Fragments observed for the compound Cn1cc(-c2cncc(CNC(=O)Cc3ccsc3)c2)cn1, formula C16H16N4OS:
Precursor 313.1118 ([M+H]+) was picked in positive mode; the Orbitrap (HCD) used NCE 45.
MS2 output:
dominant [> 30 %]: 215.093 [C11H11N4O+]	172.087 [C10H10N3+]
intermediate [5–30 %]: 313.112 [C16H17N4OS+]	189.113 [C10H13N4+]	145.076	97.010 [C5H5S+]
minor [≤ 5 %]: 268.090	187.098 [C10H11N4+]	173.095 [C10H11N3+]	160.087 [C9H10N3+]	157.063 [C9H7N3+]	131.060 [C8H7N2+]
